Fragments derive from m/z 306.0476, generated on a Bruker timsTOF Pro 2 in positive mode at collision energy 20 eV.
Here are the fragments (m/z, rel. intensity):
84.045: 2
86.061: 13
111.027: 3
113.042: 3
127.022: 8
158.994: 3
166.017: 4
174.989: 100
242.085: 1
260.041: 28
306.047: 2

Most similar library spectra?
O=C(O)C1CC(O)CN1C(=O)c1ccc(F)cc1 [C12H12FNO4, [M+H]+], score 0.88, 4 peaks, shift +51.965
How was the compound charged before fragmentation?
[M+H]+
Monoisotopic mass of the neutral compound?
305.0392
Formula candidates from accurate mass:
C11H15NO5S2 (+3.8 ppm), C12H14ClFNO3P (+6.4 ppm), C11H16ClN3OS2 (-6.6 ppm); 60 CHNOPSFCl formulas within 10 ppm
Which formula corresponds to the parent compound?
C11H15NO5S2
What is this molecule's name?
4-[(3,5-dimethylthiophen-2-yl)sulfonyl]morpholine-2-carboxylic acid
SMILES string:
Cc1cc(C)c(S(=O)(=O)N2CCOC(C(=O)O)C2)s1
